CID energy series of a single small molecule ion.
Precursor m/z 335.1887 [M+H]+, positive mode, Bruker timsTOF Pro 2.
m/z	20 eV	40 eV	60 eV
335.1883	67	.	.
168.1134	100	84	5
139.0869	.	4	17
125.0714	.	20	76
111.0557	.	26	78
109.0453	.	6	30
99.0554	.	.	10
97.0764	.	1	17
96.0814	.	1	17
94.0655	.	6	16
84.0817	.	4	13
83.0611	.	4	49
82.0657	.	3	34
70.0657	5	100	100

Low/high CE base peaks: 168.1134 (C8H14N3O+) / 70.0657 (C4H8N+).
Q: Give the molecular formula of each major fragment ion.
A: 168.1134 C8H14N3O+; 139.0869 C7H11N2O+; 125.0714 C6H9N2O+; 111.0557 C5H7N2O+; 109.0453 C7H6F+; 97.0764 C5H9N2+; 96.0814 C6H10N+; 94.0655 C6H8N+
Q: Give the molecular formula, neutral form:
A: C17H23FN4O2
Q: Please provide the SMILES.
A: CN(Cc1ccccc1F)C(=O)CN1CCC2C(C1)NC(=O)N2C
